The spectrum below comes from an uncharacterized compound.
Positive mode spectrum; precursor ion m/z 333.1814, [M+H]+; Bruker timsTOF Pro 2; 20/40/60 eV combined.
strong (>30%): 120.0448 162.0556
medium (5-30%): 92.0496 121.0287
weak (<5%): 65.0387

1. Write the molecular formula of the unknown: C18H24N2O4
2. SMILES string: C1CCCC(CC)N1C(=O)COC(=O)c1ccc(NC(C)=O)cc1
